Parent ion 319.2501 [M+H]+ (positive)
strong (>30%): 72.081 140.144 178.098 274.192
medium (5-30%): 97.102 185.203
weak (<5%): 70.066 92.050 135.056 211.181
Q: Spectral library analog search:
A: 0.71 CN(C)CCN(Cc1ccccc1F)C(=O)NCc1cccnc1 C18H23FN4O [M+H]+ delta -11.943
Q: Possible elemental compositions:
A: C15H31FN4O2 (-0.9 ppm), C16H35N2O2P (-2.5 ppm), C18H30N4O (+2.7 ppm), C17H34O5 (+6.9 ppm), C11H27FN10 (+7.6 ppm); 8 CHNOPSFCl formulas within 10 ppm
Q: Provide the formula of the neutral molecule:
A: C18H30N4O
Q: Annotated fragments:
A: 178.098 C9H12N3O+; 140.144 C9H18N+; 72.081 C4H10N+
Q: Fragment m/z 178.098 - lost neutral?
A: C9H19N
Q: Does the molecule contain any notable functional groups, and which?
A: tertiary amine, urea, pyridine
Q: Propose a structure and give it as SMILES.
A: CN(C)CCN(CC1CCCCC1)C(=O)NCc1ccncc1
Q: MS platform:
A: Bruker timsTOF Pro 2
Q: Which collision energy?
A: 40 eV
Q: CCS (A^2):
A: 183.5
